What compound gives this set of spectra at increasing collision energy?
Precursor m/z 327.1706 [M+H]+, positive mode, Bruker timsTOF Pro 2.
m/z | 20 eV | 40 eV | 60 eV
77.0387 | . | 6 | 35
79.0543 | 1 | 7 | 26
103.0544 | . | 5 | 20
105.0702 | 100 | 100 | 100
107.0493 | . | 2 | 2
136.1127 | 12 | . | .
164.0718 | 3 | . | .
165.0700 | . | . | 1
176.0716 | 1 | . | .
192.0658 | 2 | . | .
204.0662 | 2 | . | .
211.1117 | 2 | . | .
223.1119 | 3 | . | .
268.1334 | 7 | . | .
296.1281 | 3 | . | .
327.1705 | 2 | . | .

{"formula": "C19H22N2O3", "smiles": "C(Oc1ccccc1)C(=O)NCC(=O)N(C)Cc1ccccc1C", "name": "N-({methyl[(2-methylphenyl)methyl]carbamoyl}methyl)-2-phenoxyacetamide"}
